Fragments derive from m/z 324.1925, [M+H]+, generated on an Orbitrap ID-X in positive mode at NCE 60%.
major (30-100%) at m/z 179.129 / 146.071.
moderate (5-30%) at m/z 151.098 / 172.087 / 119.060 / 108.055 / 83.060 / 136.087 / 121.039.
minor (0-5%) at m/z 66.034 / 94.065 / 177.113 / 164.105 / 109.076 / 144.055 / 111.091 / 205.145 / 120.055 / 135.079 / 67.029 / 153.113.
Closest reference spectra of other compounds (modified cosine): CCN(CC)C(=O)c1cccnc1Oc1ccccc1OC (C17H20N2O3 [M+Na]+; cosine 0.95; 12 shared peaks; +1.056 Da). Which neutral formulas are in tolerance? C9H25N9O2S (+0.1 ppm), C17H21N7 (-1.9 ppm), C15H30ClNO4 (-3.4 ppm), C11H26ClN7O2 (+4.9 ppm); 12 CHNOPSFCl formulas within 5 ppm. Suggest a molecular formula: C17H21N7. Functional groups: nitrile; pyridine; piperazine; pyrimidine. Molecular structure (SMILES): C1CN(c2cc(C#N)ccn2)CCN1c1nc(C)cc(NCC)n1.
